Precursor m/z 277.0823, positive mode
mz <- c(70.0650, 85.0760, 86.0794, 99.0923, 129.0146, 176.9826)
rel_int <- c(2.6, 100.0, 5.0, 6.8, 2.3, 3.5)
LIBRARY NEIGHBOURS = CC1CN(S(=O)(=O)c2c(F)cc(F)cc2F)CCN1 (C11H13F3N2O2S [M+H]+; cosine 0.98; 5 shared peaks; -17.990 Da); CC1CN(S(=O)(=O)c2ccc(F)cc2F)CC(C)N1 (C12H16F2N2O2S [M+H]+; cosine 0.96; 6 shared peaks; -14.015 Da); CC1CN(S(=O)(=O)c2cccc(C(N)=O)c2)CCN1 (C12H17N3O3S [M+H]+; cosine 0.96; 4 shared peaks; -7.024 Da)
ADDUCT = [M+H]+
NEUTRAL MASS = 276.0744
FORMULA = C11H14F2N2O2S
FRAGMENTS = 176.9826 C6H3F2O2S+, 99.0923 C5H11N2+, 85.0760 C4H9N2+
NAME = 1-(2,4-difluorobenzenesulfonyl)-3-methylpiperazine
SMILES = CC1CN(S(=O)(=O)c2ccc(F)cc2F)CCN1
INSTRUMENT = Bruker timsTOF Pro 2
COLLISION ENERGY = 40 eV
CCS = 157.3
